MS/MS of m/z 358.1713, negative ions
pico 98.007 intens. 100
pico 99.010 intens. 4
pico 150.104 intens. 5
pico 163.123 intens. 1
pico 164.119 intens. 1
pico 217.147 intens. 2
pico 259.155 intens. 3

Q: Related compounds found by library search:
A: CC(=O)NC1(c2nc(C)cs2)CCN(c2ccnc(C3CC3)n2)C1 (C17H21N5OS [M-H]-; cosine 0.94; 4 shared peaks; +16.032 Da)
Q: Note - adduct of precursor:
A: [M-H]-
Q: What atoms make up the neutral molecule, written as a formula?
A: C18H25N5OS
Q: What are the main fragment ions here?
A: 259.155 C14H19N4O-, 150.104 C8H12N3-, 98.007 C4H4NS-
Q: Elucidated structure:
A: Cc1csc(C2(NC(C)=O)CCN(c3cc(C)nc(C(C)C)n3)C2)n1
Q: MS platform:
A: Bruker timsTOF Pro 2
Q: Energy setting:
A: 40 eV
Q: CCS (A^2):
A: 196.0
